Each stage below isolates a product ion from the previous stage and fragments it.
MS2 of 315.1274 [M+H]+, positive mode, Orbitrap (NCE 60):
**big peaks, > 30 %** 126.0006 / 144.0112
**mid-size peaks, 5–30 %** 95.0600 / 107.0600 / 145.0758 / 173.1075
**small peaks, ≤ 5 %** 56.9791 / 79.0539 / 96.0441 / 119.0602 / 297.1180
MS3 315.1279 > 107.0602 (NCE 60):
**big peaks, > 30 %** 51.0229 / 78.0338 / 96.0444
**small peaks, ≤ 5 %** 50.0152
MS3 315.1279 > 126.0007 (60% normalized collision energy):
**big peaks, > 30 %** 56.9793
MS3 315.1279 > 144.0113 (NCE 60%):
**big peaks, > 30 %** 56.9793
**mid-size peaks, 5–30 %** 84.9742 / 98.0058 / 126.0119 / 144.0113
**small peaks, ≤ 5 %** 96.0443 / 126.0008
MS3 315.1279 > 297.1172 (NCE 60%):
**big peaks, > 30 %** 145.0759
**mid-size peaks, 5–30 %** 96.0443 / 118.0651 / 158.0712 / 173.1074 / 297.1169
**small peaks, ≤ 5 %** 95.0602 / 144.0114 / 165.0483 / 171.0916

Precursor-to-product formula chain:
C16H19N4OS+ -(C10H12N2OS)-> C6H7N2+
C16H19N4OS+ -(C11H15N3)-> C5H4NOS+
C16H19N4OS+ -(H2O)-> C16H17N4S+
1. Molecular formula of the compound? C16H18N4OS
2. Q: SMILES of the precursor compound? Cc1nc(C(=O)N2CCC3CN(c4ccccn4)CC32)cs1
